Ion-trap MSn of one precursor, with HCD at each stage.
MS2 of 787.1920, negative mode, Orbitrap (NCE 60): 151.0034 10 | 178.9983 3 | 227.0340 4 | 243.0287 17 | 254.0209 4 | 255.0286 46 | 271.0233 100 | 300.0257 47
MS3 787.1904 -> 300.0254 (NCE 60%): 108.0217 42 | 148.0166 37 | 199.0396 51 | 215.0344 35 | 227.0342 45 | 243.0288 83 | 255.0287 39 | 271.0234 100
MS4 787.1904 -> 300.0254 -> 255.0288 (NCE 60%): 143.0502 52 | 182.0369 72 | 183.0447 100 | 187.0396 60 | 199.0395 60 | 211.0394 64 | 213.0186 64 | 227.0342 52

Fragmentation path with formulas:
C33H39O22- -(C18H31O15)-> C15H8O7- -(CHO2)-> C14H7O5-
1. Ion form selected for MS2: [M-H]-
2. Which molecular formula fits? C33H40O22
3. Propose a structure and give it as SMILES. C(O)C1OC(OC2C(OC3C(Oc4c(-c5ccc(O)c(O)c5)oc5cc(O)cc(O)c5c4=O)OC(CO)C(O)C3O)OC(CO)C(O)C2O)C(O)C(O)C1O
